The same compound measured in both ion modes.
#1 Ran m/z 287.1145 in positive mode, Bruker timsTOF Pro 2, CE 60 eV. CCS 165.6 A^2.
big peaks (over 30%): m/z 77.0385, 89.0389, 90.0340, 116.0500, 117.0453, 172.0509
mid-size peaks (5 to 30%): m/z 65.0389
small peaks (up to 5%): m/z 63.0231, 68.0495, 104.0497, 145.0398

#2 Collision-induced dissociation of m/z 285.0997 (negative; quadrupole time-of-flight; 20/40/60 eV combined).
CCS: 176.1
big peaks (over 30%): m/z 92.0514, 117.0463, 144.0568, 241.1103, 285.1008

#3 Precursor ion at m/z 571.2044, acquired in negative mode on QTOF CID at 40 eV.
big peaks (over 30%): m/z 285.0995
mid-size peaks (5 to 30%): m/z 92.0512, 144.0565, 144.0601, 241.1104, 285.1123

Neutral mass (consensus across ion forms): 286.1072 from 287.1145 as [M+H]+, 286.1070 from 285.0997 as [M-H]-, 286.1058 from 571.2044 as [2M-H]-
FORMULA: C14H14N4O3
FRAGMENTS: from the [M-H]- precursor, 241.1103 C13H13N4O-, 144.0568 C8H6N3-, 92.0514 C6H6N-
NAME: 1-(2-phenyl-2H-1,2,3-triazole-4-carbonyl)pyrrolidine-3-carboxylic acid
SMILES: O=C(O)C1CCN(C(=O)c2cnn(-c3ccccc3)n2)C1
